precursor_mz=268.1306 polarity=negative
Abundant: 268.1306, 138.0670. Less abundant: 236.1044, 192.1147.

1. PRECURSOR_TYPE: [M-H]-
2. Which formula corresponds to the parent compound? C12H19N3O4
3. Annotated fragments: 236.1044 C11H14N3O3-, 192.1147 C10H14N3O-, 138.0670 C6H8N3O-
4. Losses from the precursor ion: CH4O (methanol) to 236.1044
5. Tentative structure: COCC(C)(CC(=O)O)NC(=O)c1cc(C)n(C)n1
6. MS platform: Bruker timsTOF Pro 2
7. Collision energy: 20 eV
8. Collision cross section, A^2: 172.2
